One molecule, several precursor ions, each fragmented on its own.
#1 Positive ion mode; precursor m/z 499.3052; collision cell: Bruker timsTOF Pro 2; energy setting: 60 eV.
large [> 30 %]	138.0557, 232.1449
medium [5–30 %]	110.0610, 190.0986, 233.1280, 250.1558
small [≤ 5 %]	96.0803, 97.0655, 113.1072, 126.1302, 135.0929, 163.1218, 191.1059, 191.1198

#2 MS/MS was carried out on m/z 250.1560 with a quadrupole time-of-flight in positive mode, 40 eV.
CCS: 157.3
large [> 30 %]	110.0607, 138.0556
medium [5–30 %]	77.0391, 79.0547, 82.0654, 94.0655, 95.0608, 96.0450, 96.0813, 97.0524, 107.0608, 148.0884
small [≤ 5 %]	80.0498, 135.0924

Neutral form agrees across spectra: 249.1490 from 499.3052 as [2M+H]+, 249.1487 from 250.1560 as [M+H]+.
Elemental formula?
C13H19N3O2
Main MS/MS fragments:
from the [M+H]+ precursor, 138.0556 C7H8NO2+, 110.0607 C6H8NO+, 107.0608 C6H7N2+, 96.0813 C6H10N+, 79.0547 C6H7+
What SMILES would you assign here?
Cc1cc(CCC(=O)N2CC3CCC3(N)C2)no1
